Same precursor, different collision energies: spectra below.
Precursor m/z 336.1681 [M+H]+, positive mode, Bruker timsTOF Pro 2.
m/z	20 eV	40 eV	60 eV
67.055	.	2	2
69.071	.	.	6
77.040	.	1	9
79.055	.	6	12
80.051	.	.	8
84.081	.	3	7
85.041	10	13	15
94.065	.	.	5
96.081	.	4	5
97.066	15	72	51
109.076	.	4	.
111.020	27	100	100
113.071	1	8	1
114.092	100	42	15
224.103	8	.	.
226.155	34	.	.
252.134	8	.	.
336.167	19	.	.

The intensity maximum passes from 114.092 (C6H12NO+) at low energy to 111.020 (C4H3N2O2+) at high energy.
Major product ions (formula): 226.155 C11H20N3O2+; 114.092 C6H12NO+; 111.020 C4H3N2O2+; 97.066 C6H9O+; 85.041 C3H5N2O+; 79.055 C6H7+. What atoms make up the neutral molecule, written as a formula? C15H21N5O4. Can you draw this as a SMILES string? CC(C)c1noc(C(NC(=O)Nc2ccon2)C2CCOCC2)n1.
